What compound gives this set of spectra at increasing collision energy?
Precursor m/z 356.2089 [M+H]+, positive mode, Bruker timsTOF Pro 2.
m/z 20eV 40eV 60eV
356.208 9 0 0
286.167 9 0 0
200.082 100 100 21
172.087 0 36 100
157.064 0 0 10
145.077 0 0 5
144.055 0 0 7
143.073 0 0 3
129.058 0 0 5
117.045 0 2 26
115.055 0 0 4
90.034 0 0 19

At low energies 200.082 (C11H10N3O+) dominates the spectrum; 172.087 (C10H10N3+) does so at high energies.
{"fragments": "200.082 C11H10N3O+; 172.087 C10H10N3+; 90.034 C6H4N+", "formula": "C19H25N5O2", "name": "1-{4-[4-(5-ethyl-1H-1,2,4-triazol-3-yl)benzoyl]piperazin-1-yl}-2-methylpropan-1-one", "smiles": "CCc1nc(-c2ccc(C(=O)N3CCN(C(=O)C(C)C)CC3)cc2)n[nH]1"}
